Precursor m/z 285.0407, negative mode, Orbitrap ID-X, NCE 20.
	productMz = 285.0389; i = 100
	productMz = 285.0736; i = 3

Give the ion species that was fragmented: [M-H]-
Candidate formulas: C6H12F2N6OS2 (-0.8 ppm), C15H10O6 (+0.8 ppm), C10H17Cl2FN2S (+2.2 ppm), C16H6N4O2 (-3.8 ppm); 26 CHNOPSFCl formulas within 5 ppm
What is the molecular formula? C15H10O6
